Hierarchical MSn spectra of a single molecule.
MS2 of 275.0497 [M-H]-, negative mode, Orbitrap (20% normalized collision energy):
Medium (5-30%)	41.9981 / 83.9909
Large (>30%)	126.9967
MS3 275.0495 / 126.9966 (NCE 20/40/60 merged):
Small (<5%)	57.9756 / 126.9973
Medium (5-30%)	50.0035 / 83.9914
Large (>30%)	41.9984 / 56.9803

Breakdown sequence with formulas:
C13H11N2O3S-, minus C9H8O2 gives C4H3N2OS-
formula	C13H12N2O3S
smiles	c1ccccc1C(CNC(=O)c1cscn1)C(=O)O
name	2-phenyl-3-[(1,3-thiazol-4-yl)formamido]propanoic acid
